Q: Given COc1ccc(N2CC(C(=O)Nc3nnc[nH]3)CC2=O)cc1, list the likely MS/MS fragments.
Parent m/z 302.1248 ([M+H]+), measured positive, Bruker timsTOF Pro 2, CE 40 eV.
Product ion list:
85.0521 14
93.0569 5
94.0425 3
107.0502 2
108.0566 6
111.0317 3
121.0518 17
136.0762 100
139.0625 14
167.0564 8
Ion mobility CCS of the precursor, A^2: 243.0
